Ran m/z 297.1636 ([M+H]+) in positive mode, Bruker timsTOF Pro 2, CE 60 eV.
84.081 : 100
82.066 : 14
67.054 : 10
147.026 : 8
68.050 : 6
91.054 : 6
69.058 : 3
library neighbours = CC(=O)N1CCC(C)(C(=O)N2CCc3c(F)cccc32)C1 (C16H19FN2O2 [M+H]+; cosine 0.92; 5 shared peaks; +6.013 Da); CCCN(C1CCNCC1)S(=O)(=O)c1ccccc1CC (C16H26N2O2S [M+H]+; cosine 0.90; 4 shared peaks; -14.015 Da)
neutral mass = 296.1558
candidate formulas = C15H24N2O2S (+1.6 ppm), C8H21FN8OS (+6.8 ppm), C17H22F2O2 (-8.3 ppm); 24 CHNOPSFCl formulas within 10 ppm
formula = C15H24N2O2S
precursor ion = C15H25N2O2S+
fragments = 91.054 C7H7+; 84.081 C5H10N+; 82.066 C5H8N+; 68.050 C4H6N+; 67.054 C5H7+
diagnostic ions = 91.054 = benzyl/tropylium, 84.081 = tetrahydropyridinium (piperidine type)
name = N-methyl-N-(piperidin-4-yl)-2-(propan-2-yl)benzene-1-sulfonamide
smiles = CC(C)c1ccccc1S(=O)(=O)N(C)C1CCNCC1
